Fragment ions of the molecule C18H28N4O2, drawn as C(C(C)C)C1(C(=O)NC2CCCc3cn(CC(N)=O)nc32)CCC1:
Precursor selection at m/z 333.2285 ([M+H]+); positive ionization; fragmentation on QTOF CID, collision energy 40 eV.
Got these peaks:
  178.0979  100
  133.0764  71
  121.0764  10
  150.1032  9
  106.0655  3
